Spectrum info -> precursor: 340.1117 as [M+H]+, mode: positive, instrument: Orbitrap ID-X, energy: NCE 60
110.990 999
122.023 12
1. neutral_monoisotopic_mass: 339.1041
2. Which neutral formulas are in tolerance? C18H17N3O2S (+0.8 ppm), C14H20ClF2NO4 (-1.4 ppm), C15H21ClF3NS (+2.6 ppm), C13H18ClN7S (+3.3 ppm), C13H17F4N3OS (+4.7 ppm); 38 CHNOPSFCl formulas within 5 ppm
3. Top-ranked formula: C18H17N3O2S
4. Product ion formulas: 110.990 C5H3OS+
5. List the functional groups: amide; benzene ring; pyrrolidine; thiophene
6. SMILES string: Cc1noc(C2CN(C(=O)c3cccs3)CC2c2ccccc2)n1
